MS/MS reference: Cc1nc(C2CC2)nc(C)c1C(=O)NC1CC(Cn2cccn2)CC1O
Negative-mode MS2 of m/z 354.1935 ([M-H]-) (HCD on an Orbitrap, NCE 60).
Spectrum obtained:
{"mz_array": [67.030,41.998,147.092,66.034], "intensity_array": [100,97,84,21]}
